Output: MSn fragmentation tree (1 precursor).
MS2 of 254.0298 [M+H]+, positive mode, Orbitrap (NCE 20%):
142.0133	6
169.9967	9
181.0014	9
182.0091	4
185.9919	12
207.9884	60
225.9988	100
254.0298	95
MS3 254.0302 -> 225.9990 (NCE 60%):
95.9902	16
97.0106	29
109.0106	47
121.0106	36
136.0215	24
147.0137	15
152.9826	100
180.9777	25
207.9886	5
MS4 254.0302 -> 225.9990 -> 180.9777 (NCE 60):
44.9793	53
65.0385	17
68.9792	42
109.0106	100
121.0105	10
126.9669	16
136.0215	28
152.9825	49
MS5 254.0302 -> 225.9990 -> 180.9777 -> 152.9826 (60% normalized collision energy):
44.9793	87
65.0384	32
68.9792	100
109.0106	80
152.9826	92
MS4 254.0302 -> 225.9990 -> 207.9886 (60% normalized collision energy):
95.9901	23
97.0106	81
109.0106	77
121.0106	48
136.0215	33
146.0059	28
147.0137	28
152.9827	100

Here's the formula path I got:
C11H12NO2S2+ -(C2H4)-> C9H8NO2S2+ -(CH3NO)-> C8H5OS2+ -(CO)-> C7H5S2+
C11H12NO2S2+ -(C2H4)-> C9H8NO2S2+ -(H2O)-> C9H6NOS2+
FORMULA: C11H11NO2S2
SMILES: CCOC(=O)c1c(-c2cccs2)csc1N
